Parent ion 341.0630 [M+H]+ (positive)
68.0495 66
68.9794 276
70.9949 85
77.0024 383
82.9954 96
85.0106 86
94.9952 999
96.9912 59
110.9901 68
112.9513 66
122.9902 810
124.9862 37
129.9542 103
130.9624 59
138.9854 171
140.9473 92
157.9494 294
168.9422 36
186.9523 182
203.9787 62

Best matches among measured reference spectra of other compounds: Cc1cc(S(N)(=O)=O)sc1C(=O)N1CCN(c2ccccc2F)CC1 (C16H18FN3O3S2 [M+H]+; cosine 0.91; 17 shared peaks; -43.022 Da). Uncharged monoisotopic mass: 340.0551. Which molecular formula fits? C14H16N2O4S2. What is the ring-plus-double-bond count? 8. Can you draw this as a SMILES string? CCOc1ccccc1NC(=O)c1sc(S(N)(=O)=O)cc1C. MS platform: Bruker timsTOF Pro 2. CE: 60 eV. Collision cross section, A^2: 176.7.
